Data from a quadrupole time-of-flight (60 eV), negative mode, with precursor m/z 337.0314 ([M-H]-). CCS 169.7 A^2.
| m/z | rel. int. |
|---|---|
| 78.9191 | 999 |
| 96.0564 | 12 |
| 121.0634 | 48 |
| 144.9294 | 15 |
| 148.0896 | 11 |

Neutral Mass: 338.0378
Fragments: 78.9191 Br-
Diagnostic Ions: 78.9191 = bromide
Formula: C13H15BrN4O2
Rdbe: 8
Smiles: Cc1nc(C2CCCCN2C(=O)c2ccoc2Br)n[nH]1
